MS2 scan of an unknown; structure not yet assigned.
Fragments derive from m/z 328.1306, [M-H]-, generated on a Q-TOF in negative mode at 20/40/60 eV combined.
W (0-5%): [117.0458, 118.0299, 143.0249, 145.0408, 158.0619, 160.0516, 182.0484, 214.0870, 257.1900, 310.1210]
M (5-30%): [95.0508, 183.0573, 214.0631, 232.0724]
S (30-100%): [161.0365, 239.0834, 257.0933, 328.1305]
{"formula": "C17H19N3O4", "smiles": "c1ccc(C(=O)NCCC(N)=O)c(NC(=O)c2ccc(CC)o2)c1"}
